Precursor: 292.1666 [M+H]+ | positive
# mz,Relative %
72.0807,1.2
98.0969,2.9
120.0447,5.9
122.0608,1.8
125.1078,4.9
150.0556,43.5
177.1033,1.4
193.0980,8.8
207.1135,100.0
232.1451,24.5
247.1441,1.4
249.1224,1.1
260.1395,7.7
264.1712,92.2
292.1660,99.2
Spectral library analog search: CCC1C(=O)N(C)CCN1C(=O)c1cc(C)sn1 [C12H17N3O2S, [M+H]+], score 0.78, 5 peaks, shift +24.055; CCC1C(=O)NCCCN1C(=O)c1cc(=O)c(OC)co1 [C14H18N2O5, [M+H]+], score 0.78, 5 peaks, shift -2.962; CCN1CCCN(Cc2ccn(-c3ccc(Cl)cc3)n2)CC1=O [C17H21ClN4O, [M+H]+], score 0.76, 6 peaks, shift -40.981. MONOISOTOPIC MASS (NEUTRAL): 291.1583. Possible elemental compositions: C8H21N9OS (+1.2 ppm), C15H21N3O3 (+3.5 ppm), C15H21F4N (-5.8 ppm), C10H21F4N3O2 (+8.0 ppm), C8H18FN9O2 (+8.8 ppm); 16 CHNOPSFCl formulas within 10 ppm. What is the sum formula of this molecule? C15H21N3O3. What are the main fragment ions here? 264.1712 C14H22N3O2+; 232.1451 C13H18N3O+; 207.1135 C11H15N2O2+; 193.0980 C10H13N2O2+; 150.0556 C8H8NO2+. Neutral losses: CO (carbon monoxide) to 264.1712. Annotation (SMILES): CCC1C(=O)NCCCN1C(=O)c1cncc(COC)c1. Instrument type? Bruker timsTOF Pro 2. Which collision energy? 20 eV. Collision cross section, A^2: 169.9.
